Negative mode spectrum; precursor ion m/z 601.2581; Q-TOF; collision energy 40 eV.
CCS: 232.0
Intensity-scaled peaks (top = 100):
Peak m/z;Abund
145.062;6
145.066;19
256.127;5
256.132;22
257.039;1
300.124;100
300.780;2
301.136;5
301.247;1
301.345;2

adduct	[2M-H]-
formula	C17H19NO4
precursor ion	C34H37N2O8-
rdbe	9
smiles	Cc1c(C(=O)N2CCC(C)(C(=O)O)C2)oc2c(C)cccc12
